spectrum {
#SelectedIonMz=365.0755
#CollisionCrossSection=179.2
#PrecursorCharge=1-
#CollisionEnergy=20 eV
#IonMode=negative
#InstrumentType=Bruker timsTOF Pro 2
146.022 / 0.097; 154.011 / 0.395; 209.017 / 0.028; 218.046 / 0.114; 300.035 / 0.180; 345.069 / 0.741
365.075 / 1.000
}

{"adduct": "[M-H]-", "formula": "C17H13F3N2O4", "fragments": "345.069 C17H11F2N2O4-; 300.035 C15H6F2N2O3-; 218.046 C11H8NO4-; 154.011 C7H2F2NO-; 146.022 C6H3F3N-", "neutral_losses": "FH (hydrogen fluoride) to 345.069", "rdbe": "11", "smiles": "O=C(CNC(=O)c1cccc2c1OCCO2)Nc1ccc(F)c(F)c1F"}
